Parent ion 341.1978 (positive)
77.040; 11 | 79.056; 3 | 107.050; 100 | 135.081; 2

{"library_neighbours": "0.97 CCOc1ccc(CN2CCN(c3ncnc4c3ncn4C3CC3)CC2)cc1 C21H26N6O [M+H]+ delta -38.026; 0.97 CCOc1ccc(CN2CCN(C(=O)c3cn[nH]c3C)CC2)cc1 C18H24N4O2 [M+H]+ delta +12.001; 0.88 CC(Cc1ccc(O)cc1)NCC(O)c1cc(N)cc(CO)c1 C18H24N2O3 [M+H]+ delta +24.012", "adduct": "[M+H]+", "formula": "C19H24N4O2", "rdbe": "10", "groups": "amide, tertiary amine, benzene ring, piperazine", "smiles": "C1CN(C(=O)c2cnc(C)cn2)CCN1Cc1ccc(OCC)cc1", "instrument": "Bruker timsTOF Pro 2", "collision_energy": "60 eV", "ccs": "192.6"}
